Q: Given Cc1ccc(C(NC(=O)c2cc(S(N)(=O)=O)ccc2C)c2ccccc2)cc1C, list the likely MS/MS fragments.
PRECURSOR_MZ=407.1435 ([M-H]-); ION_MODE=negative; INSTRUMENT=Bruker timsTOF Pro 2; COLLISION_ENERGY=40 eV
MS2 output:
(61.970) 28 "NOS-"
(79.981) 999 "H2NO2S-"
(102.035) 113 "C7H4N-"
(106.066) 23 "C7H8N-"
(130.066) 298 "C9H8N-"
(170.028) 661 "C7H8NO2S-"
(213.032) 128 "C8H9N2O3S-"
(236.109) 63 "C16H14NO-"
(407.144) 88 "C23H23N2O3S-"
CCS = 209.8
